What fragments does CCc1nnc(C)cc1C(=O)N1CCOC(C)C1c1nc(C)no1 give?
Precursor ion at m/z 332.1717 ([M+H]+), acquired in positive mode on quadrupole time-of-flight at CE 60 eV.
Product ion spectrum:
**short** 100.0764,106.0533,107.0614,93.0584
**medium** 148.0877,123.0920,133.0690,176.0829,80.0507,83.0253,108.0689,94.0656,149.0589,94.0534,160.0871,105.0458
**tall** 121.0769,77.0400,149.0717,91.0552
CCS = 174.4
